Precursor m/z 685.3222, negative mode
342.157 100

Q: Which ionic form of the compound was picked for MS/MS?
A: [2M-H]-
Q: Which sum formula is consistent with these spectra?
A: C17H21N5O3
Q: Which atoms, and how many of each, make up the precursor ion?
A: C34H41N10O6-
Q: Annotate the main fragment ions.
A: 342.157 C17H20N5O3-
Q: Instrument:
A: Bruker timsTOF Pro 2
Q: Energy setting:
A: 40 eV
Q: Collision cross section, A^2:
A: 251.7
